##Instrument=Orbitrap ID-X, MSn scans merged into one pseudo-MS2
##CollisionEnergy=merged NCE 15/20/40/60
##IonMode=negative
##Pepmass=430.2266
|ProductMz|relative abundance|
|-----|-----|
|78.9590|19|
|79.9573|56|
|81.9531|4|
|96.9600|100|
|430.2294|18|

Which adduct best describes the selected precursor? [M+Cl]-
Formula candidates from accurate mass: C24H33N3O2 (-0.2 ppm), C14H31F2N9O2 (+0.8 ppm), C19H36F3N3S (-2.5 ppm); 17 CHNOPSFCl formulas within 5 ppm
What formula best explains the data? C24H33N3O2
In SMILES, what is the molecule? CCc1ccc(CNC(=O)CC2CCN(C(=O)c3[nH]c(C)c(C)c3C)CC2)cc1
Name: N-[(4-ethylphenyl)methyl]-2-[1-(3,4,5-trimethyl-1H-pyrrole-2-carbonyl)piperidin-4-yl]acetamide
